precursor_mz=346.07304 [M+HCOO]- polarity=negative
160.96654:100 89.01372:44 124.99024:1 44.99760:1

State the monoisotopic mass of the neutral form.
301.0749
Possible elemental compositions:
C13H17Cl2N3O (-0.1 ppm), C9H9F2N7O3 (+4.5 ppm), C9H9F6N5 (-4.6 ppm); 25 CHNOPSFCl formulas within 5 ppm
Which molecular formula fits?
C13H17Cl2N3O
Enter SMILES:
O=C(Nc1cc(Cl)nc(Cl)c1)NC1CCCCCC1
Instrument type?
Orbitrap ID-X
Which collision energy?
60% (normalized)
